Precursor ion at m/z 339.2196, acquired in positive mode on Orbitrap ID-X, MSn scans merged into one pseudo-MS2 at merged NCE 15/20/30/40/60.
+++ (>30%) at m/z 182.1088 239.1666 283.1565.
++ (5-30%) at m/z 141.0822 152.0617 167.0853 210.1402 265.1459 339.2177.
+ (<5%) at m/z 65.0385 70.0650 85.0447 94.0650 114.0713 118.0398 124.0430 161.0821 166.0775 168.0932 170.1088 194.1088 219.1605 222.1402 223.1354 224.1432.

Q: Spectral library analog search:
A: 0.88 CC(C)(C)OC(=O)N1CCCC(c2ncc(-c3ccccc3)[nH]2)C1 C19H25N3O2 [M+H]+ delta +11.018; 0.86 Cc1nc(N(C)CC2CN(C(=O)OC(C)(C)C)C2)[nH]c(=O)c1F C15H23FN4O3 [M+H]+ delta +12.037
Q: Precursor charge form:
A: [M+H]+
Q: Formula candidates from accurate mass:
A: C19H31ClN2O (-0.5 ppm), C17H27FN4O2 (+1.5 ppm), C14H28F2N4O3 (-1.8 ppm); 11 CHNOPSFCl formulas within 5 ppm
Q: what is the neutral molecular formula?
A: C17H27FN4O2
Q: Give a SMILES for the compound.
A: CC(C)c1ncnc(N(C)CC2CN(C(=O)OC(C)(C)C)C2)c1F
